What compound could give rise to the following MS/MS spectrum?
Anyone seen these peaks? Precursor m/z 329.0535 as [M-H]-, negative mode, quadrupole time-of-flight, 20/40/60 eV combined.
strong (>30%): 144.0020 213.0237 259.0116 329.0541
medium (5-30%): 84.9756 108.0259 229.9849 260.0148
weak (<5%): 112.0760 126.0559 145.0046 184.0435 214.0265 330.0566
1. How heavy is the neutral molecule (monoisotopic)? 330.0605
2. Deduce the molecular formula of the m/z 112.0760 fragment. C6H10NO-
3. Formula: C14H16ClFN2O2S
4. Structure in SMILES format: CCCC(=O)N1CSCC1C(=O)Nc1cc(F)ccc1Cl
